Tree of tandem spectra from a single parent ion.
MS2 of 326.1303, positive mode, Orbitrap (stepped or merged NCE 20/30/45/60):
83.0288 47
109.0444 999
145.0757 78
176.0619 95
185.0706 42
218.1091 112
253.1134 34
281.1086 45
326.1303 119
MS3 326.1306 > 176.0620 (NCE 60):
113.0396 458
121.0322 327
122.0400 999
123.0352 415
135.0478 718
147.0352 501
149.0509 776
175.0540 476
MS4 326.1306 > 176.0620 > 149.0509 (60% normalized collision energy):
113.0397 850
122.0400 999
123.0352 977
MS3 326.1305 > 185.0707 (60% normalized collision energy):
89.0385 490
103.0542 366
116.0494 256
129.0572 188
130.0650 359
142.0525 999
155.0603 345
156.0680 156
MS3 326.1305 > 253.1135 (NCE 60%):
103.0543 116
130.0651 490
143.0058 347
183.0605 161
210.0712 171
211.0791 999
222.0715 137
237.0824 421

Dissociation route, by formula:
C18H17FN3O2+ -(C7H8FNO)-> C11H9N2O+
adduct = [M+H]+
formula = C18H16FN3O2
smiles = Cc1cc2cc(NC(=O)C(=O)NCc3ccc(F)cc3)ccc2[nH]1
